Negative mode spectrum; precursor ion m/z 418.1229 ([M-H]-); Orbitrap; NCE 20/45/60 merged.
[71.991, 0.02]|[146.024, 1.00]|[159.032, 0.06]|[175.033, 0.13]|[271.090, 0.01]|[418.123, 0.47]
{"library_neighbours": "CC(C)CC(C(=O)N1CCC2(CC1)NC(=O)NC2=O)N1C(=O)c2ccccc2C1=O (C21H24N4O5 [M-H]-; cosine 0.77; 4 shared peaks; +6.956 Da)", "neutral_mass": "419.1304", "candidate_formulas": "C21H23F2N3S2 (+0.1 ppm), C23H21N3O3S (-0.4 ppm), C10H20F3N9O4S (-2.2 ppm), C14H21N5O10 (+3.2 ppm), C12H24ClF2N7O3S (-3.9 ppm); 93 CHNOPSFCl formulas within 5 ppm", "formula": "C23H21N3O3S", "fragments": "175.033 C9H7N2S-, 159.032 C9H5NO2-, 146.024 C8H4NO2-", "smiles": "CC(C)CC(C(=O)Nc1nc(-c2ccccc2)cs1)N1C(=O)c2ccccc2C1=O"}
